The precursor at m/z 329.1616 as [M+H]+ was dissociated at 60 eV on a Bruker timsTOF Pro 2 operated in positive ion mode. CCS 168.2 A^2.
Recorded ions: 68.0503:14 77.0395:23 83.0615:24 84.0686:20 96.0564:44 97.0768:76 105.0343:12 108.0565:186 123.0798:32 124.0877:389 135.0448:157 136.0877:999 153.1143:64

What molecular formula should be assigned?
C17H20N4O3
Give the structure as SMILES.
O=C(CCc1ccc2c(c1)OCO2)NCCc1nnc2n1CCC2
